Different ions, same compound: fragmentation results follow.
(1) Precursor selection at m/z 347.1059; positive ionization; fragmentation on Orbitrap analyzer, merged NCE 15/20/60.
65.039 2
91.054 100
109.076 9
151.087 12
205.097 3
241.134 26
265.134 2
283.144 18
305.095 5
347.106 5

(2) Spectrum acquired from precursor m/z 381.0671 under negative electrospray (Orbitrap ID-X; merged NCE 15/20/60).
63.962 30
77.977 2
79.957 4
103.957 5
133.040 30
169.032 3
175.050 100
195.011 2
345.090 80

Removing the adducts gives 346.0986 from 347.1059 as [M+H]+; 346.0977 from 381.0671 as [M+Cl]-.
FORMULA	C17H18N2O4S
FRAGMENTS	from the [M+H]+ precursor, 305.095 C15H17N2O3S+, 151.087 C8H11N2O+, 109.076 C6H9N2+, 91.054 C7H7+
SMILES	CC(=O)Nc1cccc(NC(=O)CS(=O)(=O)Cc2ccccc2)c1
